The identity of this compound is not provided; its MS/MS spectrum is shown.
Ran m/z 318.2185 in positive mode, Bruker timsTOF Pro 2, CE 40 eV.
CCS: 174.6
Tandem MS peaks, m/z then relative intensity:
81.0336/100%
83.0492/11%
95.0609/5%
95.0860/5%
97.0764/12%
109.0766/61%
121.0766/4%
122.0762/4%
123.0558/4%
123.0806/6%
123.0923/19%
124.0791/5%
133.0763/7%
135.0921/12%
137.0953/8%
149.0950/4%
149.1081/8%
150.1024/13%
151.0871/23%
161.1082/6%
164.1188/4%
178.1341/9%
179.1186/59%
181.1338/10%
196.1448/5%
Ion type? [M+H]+. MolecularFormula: C18H27N3O2. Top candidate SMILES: CCn1cc(C2OCCCC2NC(C)CCc2ccco2)cn1.
